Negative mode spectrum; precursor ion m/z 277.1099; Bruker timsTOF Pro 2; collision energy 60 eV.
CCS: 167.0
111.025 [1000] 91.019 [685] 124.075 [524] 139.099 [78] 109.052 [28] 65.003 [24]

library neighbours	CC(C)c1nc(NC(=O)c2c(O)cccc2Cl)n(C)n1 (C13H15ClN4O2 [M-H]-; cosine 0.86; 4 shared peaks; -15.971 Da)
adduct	[M-H]-
neutral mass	278.1179
candidate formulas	C8H16ClFN8 (+0.5 ppm), C13H15FN4O2 (-2.6 ppm), C14H19N2O2P (-4.5 ppm), C12H20ClFN2O2 (-9.2 ppm); 21 CHNOPSFCl formulas within 10 ppm
formula	C13H15FN4O2
fragments	139.099 C6H11N4-, 111.025 C6H4FO-, 91.019 C6H3O-
smiles	CC(C)c1nc(NC(=O)c2c(O)cccc2F)n(C)n1
